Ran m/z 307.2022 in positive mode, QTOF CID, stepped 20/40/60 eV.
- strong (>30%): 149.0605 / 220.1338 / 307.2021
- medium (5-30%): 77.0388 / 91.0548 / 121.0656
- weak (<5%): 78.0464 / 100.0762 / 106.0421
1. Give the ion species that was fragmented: [M+H]+
2. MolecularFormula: C17H26N2O3
3. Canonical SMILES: COc1ccc(C(=O)NC(C)CCN2CCOCC2)c(C)c1
